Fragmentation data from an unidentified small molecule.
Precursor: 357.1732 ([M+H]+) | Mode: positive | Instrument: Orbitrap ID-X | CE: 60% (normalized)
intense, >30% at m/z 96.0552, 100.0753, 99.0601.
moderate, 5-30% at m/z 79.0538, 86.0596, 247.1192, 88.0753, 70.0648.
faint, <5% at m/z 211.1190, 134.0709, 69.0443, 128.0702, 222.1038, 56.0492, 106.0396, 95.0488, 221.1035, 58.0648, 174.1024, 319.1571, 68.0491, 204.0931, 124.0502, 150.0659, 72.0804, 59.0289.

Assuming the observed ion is [M+H]+, M is 357.1732 - 1.0073 = 356.1659 Da.
32 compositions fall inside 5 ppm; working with C16H22F2N4O3 (-0.2 ppm; RDBE 7).
How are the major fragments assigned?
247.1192 C12H15N4O2+, loss of C4H8F2O
100.0753 C5H10NO+, loss of C11H13F2N3O2; methylene-morpholinium
99.0601 C6H8F+, loss of C10H15FN4O3
96.0552 C4H6N3+, loss of C12H17F2NO3
88.0753 C4H10NO+, loss of C12H13F2N3O2
86.0596 C4H8NO+, loss of C12H15F2N3O2
79.0538 C6H7+, loss of C10H16F2N4O3
Pieces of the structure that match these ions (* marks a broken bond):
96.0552 *Cn1ccc(N*)n1
88.0753 *N1CCOCC1
86.0596 *N1CCOCC1
Compound: O=C(Nc1ccn(CC(=O)N2CCOCC2)n1)C1CCC(F)(F)CC1; Formula: C16H22F2N4O3
